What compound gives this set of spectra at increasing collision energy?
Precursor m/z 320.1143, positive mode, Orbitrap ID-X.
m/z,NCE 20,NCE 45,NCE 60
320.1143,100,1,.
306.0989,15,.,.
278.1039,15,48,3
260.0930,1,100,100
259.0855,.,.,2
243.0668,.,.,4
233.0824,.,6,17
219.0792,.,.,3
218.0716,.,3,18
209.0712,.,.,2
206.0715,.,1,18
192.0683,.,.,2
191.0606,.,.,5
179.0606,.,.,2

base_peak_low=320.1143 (C17H14N5O2+); base_peak_high=260.0930 (C15H10N5+)
What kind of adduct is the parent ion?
[M+H]+
Annotate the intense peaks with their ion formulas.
306.0989 C16H12N5O2+, 278.1039 C15H12N5O+, 260.0930 C15H10N5+
What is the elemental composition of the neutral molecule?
C17H13N5O2
Best-matching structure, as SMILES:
COC(=O)c1cc2c([nH]c3ccccc32)c(-c2ccnc(N)n2)n1
